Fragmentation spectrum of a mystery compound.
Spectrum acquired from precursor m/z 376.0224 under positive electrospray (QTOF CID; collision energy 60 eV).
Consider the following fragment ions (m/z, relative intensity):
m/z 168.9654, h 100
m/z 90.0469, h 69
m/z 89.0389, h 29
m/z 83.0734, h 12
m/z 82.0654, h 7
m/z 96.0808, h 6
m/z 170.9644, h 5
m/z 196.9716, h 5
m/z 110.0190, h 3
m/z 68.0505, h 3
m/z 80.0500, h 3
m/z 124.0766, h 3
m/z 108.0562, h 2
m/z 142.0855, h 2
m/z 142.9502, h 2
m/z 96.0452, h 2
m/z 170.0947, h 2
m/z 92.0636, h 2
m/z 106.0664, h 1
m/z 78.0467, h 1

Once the [M+H]+ adduct is accounted for, M = 376.0224 - 1.0073 = 375.0151 Da.
The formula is C14H18BrNO4S (+3.0 ppm, RDBE 6).
Annotated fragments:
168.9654 C7H6Br+, loss of C7H13NO4S
110.0190 C6H6S+, loss of C8H13BrNO4
96.0808 C6H10N+, loss of C8H9BrO4S
90.0469 C7H6+, loss of C7H13BrNO4S
89.0389 C7H5+, loss of C7H14BrNO4S
83.0734 C5H9N+, loss of C9H10BrO4S
82.0654 C5H8N+, loss of C9H11BrO4S
68.0505 C4H6N+, loss of C10H13BrO4S
Likely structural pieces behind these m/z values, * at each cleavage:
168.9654 *c1cc(C)ccc1Br
96.0808 *CC1CCCN(*)C1
90.0469 *c1ccc(C)cc1*
89.0389 *c1ccc(C)cc1*
Matched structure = 2-[1-(2-bromo-5-methylbenzenesulfonyl)piperidin-3-yl]acetic acid, C14H18BrNO4S, Cc1ccc(Br)c(S(=O)(=O)N2CCCC(CC(=O)O)C2)c1
